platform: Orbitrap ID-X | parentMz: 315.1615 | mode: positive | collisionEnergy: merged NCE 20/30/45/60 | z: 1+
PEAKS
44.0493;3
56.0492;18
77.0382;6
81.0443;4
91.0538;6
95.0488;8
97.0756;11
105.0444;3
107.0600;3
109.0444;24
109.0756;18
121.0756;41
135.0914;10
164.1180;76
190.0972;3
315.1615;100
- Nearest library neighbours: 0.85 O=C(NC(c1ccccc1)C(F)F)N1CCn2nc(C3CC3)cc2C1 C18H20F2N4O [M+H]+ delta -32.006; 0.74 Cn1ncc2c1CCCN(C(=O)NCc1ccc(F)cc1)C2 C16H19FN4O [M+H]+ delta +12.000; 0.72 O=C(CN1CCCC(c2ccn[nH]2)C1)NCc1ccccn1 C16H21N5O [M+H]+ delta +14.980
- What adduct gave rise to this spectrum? [M+H]+
- Best-fit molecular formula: C17H19FN4O
- Elemental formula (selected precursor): C17H20FN4O+
- Hallmark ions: 109.0444 = fluorobenzyl; 91.0538 = benzyl/tropylium; 77.0382 = phenyl
- Elucidated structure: O=C(NCc1ccc(F)cc1)N1CCn2nc(C3CC3)cc2C1
